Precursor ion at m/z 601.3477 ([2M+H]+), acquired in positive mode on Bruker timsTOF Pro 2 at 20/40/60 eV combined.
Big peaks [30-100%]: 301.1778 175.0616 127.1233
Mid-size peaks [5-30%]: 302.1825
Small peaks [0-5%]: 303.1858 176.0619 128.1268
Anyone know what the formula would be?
C15H20N6O
Structure, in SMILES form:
Cn1cc(-c2n[nH]cc2C(=O)N2CCN3CCCC3C2)cn1
